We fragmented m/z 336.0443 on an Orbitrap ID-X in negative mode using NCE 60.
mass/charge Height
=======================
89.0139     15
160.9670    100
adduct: [M+Cl]-
formula: C13H17Cl2N3O
smiles: O=C(Nc1cc(Cl)nc(Cl)c1)NC1CCCCCC1
name: N-cycloheptyl-N'-(2,6-dichloro-4-pyridinyl)urea
